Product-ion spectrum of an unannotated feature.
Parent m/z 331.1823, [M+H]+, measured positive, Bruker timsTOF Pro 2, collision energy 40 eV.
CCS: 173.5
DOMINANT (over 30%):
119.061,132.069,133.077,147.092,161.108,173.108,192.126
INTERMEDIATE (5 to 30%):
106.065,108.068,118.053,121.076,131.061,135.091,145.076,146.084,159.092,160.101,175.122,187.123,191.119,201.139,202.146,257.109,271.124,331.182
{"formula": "C19H23FN2O2", "smiles": "OC1CCN(c2ccccc2NCCOc2cccc(F)c2)CC1"}
